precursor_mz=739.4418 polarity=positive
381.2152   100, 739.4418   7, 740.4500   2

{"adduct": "[2M+Na]+", "formula": "C21H30N2O3", "instrument": "Bruker timsTOF Pro 2", "collision_energy": "20 eV", "ccs": "266.5"}
